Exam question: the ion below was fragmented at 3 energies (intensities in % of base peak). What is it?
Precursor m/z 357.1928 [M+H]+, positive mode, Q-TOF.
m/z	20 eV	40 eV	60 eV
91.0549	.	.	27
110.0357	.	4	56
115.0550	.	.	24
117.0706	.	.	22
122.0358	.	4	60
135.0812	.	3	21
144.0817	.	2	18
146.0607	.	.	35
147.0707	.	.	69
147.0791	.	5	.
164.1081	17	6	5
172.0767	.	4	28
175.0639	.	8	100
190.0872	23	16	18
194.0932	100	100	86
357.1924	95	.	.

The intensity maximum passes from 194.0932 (C9H12N3O2+) at low energy to 175.0639 (C8H7N4O+) at high energy.
Formula	C19H24N4O3
Smiles	COc1cccc2c1CCN(C(=O)Nc1ccnn1CC1CCOC1)C2
